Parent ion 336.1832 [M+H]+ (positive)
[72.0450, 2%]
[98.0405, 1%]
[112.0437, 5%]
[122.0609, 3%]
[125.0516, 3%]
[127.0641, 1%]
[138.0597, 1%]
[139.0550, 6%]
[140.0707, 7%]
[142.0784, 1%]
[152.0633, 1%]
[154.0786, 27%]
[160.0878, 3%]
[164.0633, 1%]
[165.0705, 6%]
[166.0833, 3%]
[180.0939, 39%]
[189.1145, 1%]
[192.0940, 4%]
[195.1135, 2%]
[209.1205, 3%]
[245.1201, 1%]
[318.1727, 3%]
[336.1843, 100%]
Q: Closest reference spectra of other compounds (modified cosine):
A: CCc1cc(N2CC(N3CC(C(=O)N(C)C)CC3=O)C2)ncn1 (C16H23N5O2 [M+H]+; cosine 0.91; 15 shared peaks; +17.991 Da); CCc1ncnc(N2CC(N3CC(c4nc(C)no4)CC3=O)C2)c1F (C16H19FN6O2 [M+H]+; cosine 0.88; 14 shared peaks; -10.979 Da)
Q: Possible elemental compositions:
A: C16H22FN5O2 (+0.5 ppm), C19H21N5O (+3.9 ppm), C11H22F5N5O (+4.4 ppm), C11H25N7O3S (+5.9 ppm), C18H25NO5 (+7.9 ppm); 25 CHNOPSFCl formulas within 10 ppm
Q: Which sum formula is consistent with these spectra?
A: C16H22FN5O2
Q: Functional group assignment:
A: amide; lactam; pyrimidine; aryl fluoride
Q: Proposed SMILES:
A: C1C(C(=O)N(C)C)CC(=O)N1C1CN(c2ncnc(CC)c2F)C1
Q: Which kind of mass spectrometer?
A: Bruker timsTOF Pro 2
Q: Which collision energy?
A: 20/40/60 eV combined
Q: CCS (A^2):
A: 181.3
